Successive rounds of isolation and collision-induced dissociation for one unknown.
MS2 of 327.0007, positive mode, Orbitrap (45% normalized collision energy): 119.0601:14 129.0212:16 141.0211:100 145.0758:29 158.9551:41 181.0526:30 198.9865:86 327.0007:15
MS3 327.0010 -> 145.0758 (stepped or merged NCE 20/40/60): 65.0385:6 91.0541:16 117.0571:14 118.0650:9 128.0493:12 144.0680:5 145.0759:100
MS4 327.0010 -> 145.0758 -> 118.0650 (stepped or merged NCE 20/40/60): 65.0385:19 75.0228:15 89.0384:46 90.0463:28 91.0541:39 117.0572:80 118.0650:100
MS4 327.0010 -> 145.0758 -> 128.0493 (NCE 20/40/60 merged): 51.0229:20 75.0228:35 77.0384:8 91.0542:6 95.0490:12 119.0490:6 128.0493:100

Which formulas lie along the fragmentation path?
C12H13BrClN4+ -(C3H4BrClN2)-> C9H9N2+ -(CHN)-> C8H8N+
C12H13BrClN4+ -(C3H4BrClN2)-> C9H9N2+ -(H3N)-> C9H6N+
Which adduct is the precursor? [M+H]+
Chemical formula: C12H12BrClN4
Which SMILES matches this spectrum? c1cc(N2CC(Cn3cc(Br)cn3)C2)c(Cl)cn1
